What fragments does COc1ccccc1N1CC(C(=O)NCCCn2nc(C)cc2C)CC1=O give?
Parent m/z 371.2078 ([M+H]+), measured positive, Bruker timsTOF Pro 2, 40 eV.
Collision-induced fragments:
above 30% of base peak: 136.0767 [C8H10NO+],137.1084 [C8H13N2+],140.0716 [C7H10NO2+] | 5-30%: 112.0404 [C5H6NO2+],120.0453 [C7H6NO+],121.0532 | below 5%: 109.0769 [C6H9N2+]
